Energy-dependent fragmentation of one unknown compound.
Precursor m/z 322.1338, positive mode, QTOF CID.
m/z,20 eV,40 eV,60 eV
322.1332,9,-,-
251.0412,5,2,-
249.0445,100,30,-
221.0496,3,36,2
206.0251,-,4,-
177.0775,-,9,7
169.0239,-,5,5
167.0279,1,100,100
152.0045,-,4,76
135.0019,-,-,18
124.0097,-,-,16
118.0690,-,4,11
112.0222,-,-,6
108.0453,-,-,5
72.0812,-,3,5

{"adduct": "[M+H]+", "fragments": "249.0445 C10H9N4O2S+; 221.0496 C9H9N4OS+; 118.0690 C5H12NS+", "formula": "C14H19N5O2S", "smiles": "CCN(CC)C(=O)CSc1nncn1-c1ccc(OC)nc1"}
